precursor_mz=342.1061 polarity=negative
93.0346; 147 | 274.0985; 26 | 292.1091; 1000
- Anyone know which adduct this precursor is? [M-H]-
- Formulas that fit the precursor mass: C18H15F2N3O2 (+0.4 ppm), C11H15F2N9S (-1.6 ppm), C13H13N9O3 (-2.2 ppm), C13H16ClF2N7 (+2.9 ppm); 70 CHNOPSFCl formulas within 10 ppm
- What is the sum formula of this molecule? C18H15F2N3O2
- Deduced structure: c1ccc(OC(F)F)c(C(=O)NCc2ccc(-n3cccn3)cc2)c1
- Which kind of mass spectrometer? Bruker timsTOF Pro 2
- Which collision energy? 20/40/60 eV combined
- CCS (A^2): 192.4
